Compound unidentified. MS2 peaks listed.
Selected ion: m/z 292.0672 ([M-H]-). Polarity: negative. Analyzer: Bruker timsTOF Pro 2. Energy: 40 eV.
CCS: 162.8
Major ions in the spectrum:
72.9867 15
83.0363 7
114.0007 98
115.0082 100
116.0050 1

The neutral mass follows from [M-H]- as 292.0672 + 1.0073 = 293.0745 Da.
The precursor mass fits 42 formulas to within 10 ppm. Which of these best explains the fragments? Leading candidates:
C12H12FN5OS -0.6 ppm, 100%
C15H11N5S +3.3 ppm, 100%
C12H15N5S2 -8.2 ppm, 100%
On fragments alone C12H12FN5OS and C15H11N5S are a draw. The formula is C12H12FN5OS (-0.6 ppm, RDBE 9).
Sub-formulas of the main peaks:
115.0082 C2H3N4S-, loss of C10H8FNO
114.0007 C4H4NOS-, loss of C8H7FN4
83.0363 C2H3N4-, loss of C10H8FNOS
Likely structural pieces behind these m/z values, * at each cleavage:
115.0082 *Sc1nnc(N)[nH]1
114.0007 *SC1CCN(*)C1=O
83.0363 *c1nnc(N)[nH]1
These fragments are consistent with 3-[(5-amino-4H-1,2,4-triazol-3-yl)sulfanyl]-1-(2-fluorophenyl)pyrrolidin-2-one, C12H12FN5OS (Nc1nnc(SC2CCN(c3ccccc3F)C2=O)[nH]1).
